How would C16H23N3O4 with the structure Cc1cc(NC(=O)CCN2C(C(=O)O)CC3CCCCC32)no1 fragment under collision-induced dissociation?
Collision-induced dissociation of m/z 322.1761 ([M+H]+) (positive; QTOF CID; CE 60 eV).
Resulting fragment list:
less abundant [5-30%]: 124.1126, 107.0860
abundant [>30%]: 182.1176, 154.1231, 136.1124, 109.1015, 95.0859, 91.0546, 88.0397, 81.0703, 79.0548, 67.0547
